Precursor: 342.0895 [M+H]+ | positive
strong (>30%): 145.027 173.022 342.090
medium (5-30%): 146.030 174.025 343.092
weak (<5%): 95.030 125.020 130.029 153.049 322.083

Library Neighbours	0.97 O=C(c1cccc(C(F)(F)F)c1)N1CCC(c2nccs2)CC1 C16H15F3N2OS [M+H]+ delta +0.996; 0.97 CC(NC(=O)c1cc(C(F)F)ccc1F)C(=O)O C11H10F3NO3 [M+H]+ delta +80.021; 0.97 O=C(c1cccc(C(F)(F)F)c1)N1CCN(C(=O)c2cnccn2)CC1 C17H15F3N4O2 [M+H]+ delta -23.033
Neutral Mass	341.0810
Formula	C15H14F3N3OS
Precursor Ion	C15H15F3N3OS+
Fragments	173.022 C8H4F3O+, 145.027 C7H4F3+
Smiles	s1ccnc1N1CCN(C(=O)c2ccccc2C(F)(F)F)CC1
Instrument	Bruker timsTOF Pro 2
Collision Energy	stepped 20/40/60 eV
Ccs	171.6
